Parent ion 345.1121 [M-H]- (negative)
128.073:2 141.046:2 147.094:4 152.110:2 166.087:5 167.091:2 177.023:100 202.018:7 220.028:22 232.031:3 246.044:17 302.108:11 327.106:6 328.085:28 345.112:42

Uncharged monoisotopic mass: 346.1197. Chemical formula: C17H19ClN4O2. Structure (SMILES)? NC(=O)CC1CCN(C(=O)c2cc(-c3ccccc3Cl)[nH]n2)CC1. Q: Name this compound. 2-{1-[5-(2-chlorophenyl)-1H-pyrazole-3-carbonyl]piperidin-4-yl}acetamide. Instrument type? Bruker timsTOF Pro 2. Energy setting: 40 eV. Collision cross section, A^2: 195.6.
